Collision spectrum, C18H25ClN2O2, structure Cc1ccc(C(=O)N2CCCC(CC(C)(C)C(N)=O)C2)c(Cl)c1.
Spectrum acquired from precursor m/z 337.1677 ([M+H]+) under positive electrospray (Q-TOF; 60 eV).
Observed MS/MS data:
<m_z>153.011 125.016 99.000 89.039</m_z>
<intensity>100 78 8 14</intensity>
<assignment>"C8H6ClO+" "C7H6Cl+" "" "C7H5+"</assignment>
Collision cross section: 175.2
